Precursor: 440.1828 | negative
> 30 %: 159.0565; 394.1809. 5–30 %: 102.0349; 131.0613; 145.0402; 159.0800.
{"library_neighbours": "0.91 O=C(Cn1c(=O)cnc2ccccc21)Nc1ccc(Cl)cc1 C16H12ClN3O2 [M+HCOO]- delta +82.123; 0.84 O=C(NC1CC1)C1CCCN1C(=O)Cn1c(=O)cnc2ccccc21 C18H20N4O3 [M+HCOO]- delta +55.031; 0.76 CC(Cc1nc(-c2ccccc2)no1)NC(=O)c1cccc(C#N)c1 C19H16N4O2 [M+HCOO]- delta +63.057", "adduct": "[M+HCOO]-", "formula": "C22H25N3O4", "precursor_ion": "C23H26N3O6-", "fragments": "394.1809 C22H24N3O4-; 159.0800 C11H11O-; 159.0565 C9H7N2O-; 145.0402 C8H5N2O-; 131.0613 C8H7N2-", "groups": "amide, methoxy, benzene ring, pyrimidine", "smiles": "COc1ccccc1C(CNC(=O)Cn1cnc2ccccc2c1=O)OC(C)C", "instrument": "Bruker timsTOF Pro 2", "collision_energy": "20/40/60 eV combined", "ccs": "207.3"}
